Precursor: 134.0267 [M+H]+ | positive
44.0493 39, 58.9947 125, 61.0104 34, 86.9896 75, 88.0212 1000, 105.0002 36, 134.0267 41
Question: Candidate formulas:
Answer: C4H7NO2S (-2.5 ppm)
Question: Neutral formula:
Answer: C4H7NO2S
Question: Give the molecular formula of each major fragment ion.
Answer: 88.0212 C3H6NS+; 86.9896 C3H3OS+; 58.9947 C2H3S+
Question: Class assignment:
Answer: Organic acids and derivatives > Carboxylic acids and derivatives
Question: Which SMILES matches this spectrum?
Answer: O=C(O)C1CSCN1
Question: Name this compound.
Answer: Timonacic
Question: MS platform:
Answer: Orbitrap ID-X
Question: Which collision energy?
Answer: NCE 30%
